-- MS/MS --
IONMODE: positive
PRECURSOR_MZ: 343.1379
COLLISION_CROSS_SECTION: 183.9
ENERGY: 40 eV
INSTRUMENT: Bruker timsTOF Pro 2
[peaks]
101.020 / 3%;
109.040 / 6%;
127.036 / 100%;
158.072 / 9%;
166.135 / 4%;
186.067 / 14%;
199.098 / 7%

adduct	[M+H]+
candidate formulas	C17H21ClF2N2O (-1.2 ppm), C13H28ClN2O2PS (+2.5 ppm), C18H16F2N4O (+4.1 ppm); 68 CHNOPSFCl formulas within 10 ppm
formula	C18H16F2N4O
fragments	186.067 C10H8N3O+; 127.036 C7H5F2+
groups	amide; benzene ring; aryl fluoride
smiles	CN(Cc1ccc(F)c(F)c1)C(=O)c1ccc(-c2ncn(C)n2)cc1
